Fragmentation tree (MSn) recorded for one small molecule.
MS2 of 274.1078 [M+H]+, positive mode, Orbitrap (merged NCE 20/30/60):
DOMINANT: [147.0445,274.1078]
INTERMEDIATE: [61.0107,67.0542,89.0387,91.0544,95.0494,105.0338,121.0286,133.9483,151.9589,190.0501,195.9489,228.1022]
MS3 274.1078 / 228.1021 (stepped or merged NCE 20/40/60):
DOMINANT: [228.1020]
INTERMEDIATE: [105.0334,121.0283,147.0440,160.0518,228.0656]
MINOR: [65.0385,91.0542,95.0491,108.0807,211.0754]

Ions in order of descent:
C15H16NO4+, minus CH2O2 gives C14H14NO2+
formula	C15H15NO4
smiles	c12ccccc1oc(C(=O)NCC1(O)CCC1)cc2=O
